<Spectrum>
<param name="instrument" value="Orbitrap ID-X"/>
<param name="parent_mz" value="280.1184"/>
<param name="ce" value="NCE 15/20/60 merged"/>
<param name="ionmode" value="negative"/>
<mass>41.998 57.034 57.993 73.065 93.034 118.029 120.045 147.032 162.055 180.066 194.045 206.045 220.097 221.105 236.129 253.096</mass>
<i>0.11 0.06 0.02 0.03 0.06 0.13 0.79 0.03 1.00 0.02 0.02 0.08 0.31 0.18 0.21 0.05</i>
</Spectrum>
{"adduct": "[M-H]-", "candidate_formulas": "C12H21F2NO2S (-1.5 ppm), C14H19NO5 (-2.3 ppm), C15H20FNOS (+2.5 ppm); 6 CHNOPSFCl formulas within 5 ppm", "formula": "C14H19NO5", "fragments": "236.129 C13H18NO3-; 221.105 C12H15NO3-; 220.097 C12H14NO3-; 162.055 C9H8NO2-; 120.045 C7H6NO-", "class": "Organic acids and derivatives / Carboxylic acids and derivatives", "smiles": "COc1ccccc1C(NC(=O)OC(C)(C)C)C(=O)O"}
